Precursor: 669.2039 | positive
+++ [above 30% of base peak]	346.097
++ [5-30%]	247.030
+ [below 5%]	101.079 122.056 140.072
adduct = [2M+Na]+
formula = C15H15F2N3O3
precursor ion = C30H30F4N6NaO6+
rdbe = 9
smiles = c1ccc(F)c(-c2n[nH]cc2C(=O)OC(C)CNC(C)=O)c1F
name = 1-acetamidopropan-2-yl 3-(2,6-difluorophenyl)-1H-pyrazole-4-carboxylate
instrument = Bruker timsTOF Pro 2
collision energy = 40 eV
ccs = 242.2
